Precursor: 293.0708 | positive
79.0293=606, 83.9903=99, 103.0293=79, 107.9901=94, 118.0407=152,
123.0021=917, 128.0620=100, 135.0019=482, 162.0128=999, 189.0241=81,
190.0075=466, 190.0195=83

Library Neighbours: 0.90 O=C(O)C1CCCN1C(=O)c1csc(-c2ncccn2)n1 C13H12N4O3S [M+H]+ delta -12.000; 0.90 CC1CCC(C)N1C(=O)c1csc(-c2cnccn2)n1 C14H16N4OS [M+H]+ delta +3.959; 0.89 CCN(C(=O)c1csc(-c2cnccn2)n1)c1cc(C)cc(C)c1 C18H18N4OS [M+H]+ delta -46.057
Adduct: [M+H]+
Formula: C12H12N4O3S
Fragments: 162.0128 C7H4N3S+, 123.0021 C5H3N2S+, 79.0293 C4H3N2+
Smiles: COC(=O)C(C)NC(=O)c1csc(-c2cnccn2)n1
Instrument: Bruker timsTOF Pro 2
Collision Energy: 60 eV
Ccs: 164.1
